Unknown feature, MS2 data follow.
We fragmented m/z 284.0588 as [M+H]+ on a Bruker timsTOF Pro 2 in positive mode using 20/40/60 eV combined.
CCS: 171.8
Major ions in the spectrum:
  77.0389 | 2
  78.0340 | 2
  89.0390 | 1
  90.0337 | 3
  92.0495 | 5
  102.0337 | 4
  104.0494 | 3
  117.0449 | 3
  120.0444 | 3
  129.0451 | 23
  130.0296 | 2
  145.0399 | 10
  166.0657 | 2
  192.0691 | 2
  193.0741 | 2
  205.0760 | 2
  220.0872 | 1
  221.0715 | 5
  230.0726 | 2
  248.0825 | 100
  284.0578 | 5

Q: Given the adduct [M+H]+, what is the neutral mass? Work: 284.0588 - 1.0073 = 283.0515 Da.
Mass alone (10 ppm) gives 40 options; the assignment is C15H10ClN3O, error +1.0 ppm, RDBE 12.
The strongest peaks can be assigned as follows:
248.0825 C15H10N3O+, loss of hydrogen chloride (ClH)
145.0399 C8H5N2O+, loss of C7H6ClN
129.0451 C8H5N2+, loss of C7H6ClNO
117.0449 C7H5N2+, loss of C8H6ClNO
102.0337 C7H4N+, loss of C8H7ClN2O
Taken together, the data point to O=c1[nH]c(C(Cl)=Cc2cccnc2)nc2ccccc12 (C15H10ClN3O).
